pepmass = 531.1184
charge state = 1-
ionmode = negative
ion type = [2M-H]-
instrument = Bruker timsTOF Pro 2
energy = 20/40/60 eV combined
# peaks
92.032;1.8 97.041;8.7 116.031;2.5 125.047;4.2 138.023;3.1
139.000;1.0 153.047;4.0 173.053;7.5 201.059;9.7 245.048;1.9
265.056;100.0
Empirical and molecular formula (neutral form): C8H9F3N4O3
Annotated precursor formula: C16H17F6N8O6-
Molecular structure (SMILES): Cn1cc(C(=O)NC(CC(=O)O)C(F)(F)F)nn1
Compound: 4,4,4-trifluoro-3-[(1-methyl-1H-1,2,3-triazol-4-yl)formamido]butanoic acid
